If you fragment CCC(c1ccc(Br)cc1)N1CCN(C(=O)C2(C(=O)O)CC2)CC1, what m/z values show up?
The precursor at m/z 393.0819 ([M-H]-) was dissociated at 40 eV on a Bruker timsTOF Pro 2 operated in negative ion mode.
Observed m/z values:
LARGE (>30%): [78.920, 153.103, 280.035]
MEDIUM (5-30%): [84.046, 110.061, 124.076, 154.951]
